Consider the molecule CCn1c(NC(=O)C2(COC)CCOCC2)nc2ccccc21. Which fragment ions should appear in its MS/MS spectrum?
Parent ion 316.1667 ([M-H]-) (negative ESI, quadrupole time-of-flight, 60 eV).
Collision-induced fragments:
low (<5%): 158.073 [C9H8N3-],194.071 [C12H8N3-],195.081
mid (5-30%): 117.043,131.048,144.056 [C8H6N3-],171.042,182.072 [C11H8N3-],198.104 [C12H12N3-]
high (>30%): 132.057 [C7H6N3-],142.041 [C8H4N3-],158.034 [C8H4N3O-]
